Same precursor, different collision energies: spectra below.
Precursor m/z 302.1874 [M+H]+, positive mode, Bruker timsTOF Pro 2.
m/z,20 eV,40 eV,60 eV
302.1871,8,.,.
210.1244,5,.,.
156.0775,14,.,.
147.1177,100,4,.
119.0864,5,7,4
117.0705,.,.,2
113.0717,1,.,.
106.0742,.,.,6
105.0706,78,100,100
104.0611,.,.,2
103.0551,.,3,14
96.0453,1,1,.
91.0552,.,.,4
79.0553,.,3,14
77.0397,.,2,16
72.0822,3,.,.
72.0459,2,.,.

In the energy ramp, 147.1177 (C11H15+) starts as the base peak and 105.0706 (C8H9+) ends as it.
1. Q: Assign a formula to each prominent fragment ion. 156.0775 C6H10N3O2+; 147.1177 C11H15+; 105.0706 C8H9+; 103.0551 C8H7+; 79.0553 C6H7+; 77.0397 C6H5+
2. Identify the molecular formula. C17H23N3O2
3. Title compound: 3-[(3-methyl-1,2-oxazol-5-yl)methyl]-1-[2-methyl-1-(2-methylphenyl)propyl]urea
4. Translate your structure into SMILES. Cc1cc(CNC(=O)NC(c2ccccc2C)C(C)C)on1
